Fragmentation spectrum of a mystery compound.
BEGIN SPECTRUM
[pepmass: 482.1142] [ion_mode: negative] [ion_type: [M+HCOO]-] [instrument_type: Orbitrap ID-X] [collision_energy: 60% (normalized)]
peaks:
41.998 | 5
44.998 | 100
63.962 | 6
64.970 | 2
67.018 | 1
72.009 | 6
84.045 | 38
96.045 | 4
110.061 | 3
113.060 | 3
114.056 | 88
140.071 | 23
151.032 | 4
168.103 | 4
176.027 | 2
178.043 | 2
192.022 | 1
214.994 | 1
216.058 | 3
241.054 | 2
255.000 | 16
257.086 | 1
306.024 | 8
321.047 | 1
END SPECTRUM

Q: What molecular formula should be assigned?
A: C20H24ClN3O4S
Q: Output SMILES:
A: CC1=C(c2cccc(Cl)c2)S(=O)(=O)N=C1N1CCC(NC(=O)C2CCCO2)CC1
Q: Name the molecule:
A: N-{1-[5-(3-CHLOROPHENYL)-4-METHYL-1,1-DIOXIDO-3-ISOTHIAZOLYL]-4-PIPERIDINYL}TETRAHYDRO-2-FURANCARBOXAMIDE
